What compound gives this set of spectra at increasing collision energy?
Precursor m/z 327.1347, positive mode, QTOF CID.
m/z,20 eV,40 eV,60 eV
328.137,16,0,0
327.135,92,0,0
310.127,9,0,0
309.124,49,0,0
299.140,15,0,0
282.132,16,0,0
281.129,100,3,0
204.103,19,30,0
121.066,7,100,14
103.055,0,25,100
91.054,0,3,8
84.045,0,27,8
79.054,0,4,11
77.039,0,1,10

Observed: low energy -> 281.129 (C17H17N2O2+) base peak; high energy -> 103.055 (C8H7+) base peak.
Name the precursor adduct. [M+H]+. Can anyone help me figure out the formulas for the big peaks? 309.124 C18H17N2O3+, 299.140 C17H19N2O3+, 281.129 C17H17N2O2+, 204.103 C12H14NO2+, 121.066 C8H9O+, 103.055 C8H7+, 84.045 C4H6NO+, 79.054 C6H7+. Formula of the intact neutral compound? C18H18N2O4. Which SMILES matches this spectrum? CC1CN(C(=O)c2ccc(C(=O)O)nc2)CC(c2ccccc2)O1.
